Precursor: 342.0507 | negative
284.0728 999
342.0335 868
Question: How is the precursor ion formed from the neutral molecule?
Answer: [M+Cl]-
Question: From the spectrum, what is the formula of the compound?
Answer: C14H17N3OS2
Question: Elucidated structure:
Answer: Cc1nnc(SC(C(=O)NC(C)C)c2ccccc2)s1
Question: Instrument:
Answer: Orbitrap ID-X
Question: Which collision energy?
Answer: 15% (normalized)
